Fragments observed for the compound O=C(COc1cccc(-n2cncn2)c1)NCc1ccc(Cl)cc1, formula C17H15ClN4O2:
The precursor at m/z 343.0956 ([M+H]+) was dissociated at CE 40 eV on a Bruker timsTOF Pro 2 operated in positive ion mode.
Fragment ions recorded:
Tall [>30%]:
125.0158, 133.0639, 161.0591
Medium [5-30%]:
79.0419, 174.0664, 343.0964
CCS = 168.8
